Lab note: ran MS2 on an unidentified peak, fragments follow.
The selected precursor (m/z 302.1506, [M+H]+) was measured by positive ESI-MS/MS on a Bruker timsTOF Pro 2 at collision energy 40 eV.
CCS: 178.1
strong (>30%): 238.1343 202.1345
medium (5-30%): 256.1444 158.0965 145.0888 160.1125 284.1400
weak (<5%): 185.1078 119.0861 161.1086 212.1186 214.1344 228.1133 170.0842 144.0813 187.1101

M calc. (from [M+H]+): 302.1506 - 1.0073 = 301.1433 Da
Tolerance 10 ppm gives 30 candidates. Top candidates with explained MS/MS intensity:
C16H19N3O3 +2.3 ppm, 100%
C14H16FN7 -6.0 ppm, 98%
C16H19F4N -6.8 ppm, 72%
C11H17F2N7O -9.8 ppm, 98%
The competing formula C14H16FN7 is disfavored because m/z 284.1400, explained by C16H19N3O3 as C16H18N3O2+, is not a subformula ion of it.
Chosen: C16H19N3O3. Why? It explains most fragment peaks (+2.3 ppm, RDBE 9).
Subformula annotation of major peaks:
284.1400 C16H18N3O2+, loss of water (H2O)
256.1444 C15H18N3O+, loss of formic acid (or H2O + CO) (CH2O2)
238.1343 C15H16N3+, loss of CH4O3
202.1345 C12H16N3+, loss of C4H4O3
185.1078 C12H13N2+, loss of C4H7NO3
Spectrum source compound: Cc1cc(C)c(-c2cc(NC(=O)CCC(=O)O)[nH]n2)cc1C, C16H19N3O3.
